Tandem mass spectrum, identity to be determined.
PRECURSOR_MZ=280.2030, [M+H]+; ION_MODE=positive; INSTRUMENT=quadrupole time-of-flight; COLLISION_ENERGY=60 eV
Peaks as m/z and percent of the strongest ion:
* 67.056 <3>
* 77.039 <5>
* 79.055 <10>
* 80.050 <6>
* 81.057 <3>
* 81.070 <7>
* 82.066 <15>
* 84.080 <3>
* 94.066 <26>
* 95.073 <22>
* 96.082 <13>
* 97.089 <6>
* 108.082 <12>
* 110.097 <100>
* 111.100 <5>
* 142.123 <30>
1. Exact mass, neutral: 279.1947
2. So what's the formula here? C15H25N3O2
3. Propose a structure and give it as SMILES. COCC1CCCN(Cc2nc(C3CCCC3)no2)C1
